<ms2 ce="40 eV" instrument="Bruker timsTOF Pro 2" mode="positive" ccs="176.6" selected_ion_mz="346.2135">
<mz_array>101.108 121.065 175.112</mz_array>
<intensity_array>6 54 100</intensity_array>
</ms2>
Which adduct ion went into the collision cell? [M+H]+. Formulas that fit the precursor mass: C17H32NO4P (-1.9 ppm), C11H29ClFN7O2 (+2.0 ppm), C19H27N3O3 (+2.8 ppm), C17H29F2N3S (+3.5 ppm), C17H26F3N3O (+9.9 ppm); 27 CHNOPSFCl formulas within 10 ppm. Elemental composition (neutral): C19H27N3O3. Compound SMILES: COc1ccc(C2(C(=O)N3CCCN(C(N)=O)CC3)CCCC2)cc1.
